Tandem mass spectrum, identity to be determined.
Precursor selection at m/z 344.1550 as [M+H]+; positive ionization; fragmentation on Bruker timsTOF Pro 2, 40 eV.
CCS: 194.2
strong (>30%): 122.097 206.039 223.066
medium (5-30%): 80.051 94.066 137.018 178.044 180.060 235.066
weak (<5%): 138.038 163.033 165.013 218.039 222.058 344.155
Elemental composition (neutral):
C17H21N5OS
What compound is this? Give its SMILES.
c1c(CNC(=O)c2sc3nc(C)nc(N)c3c2C)ccn1CCC
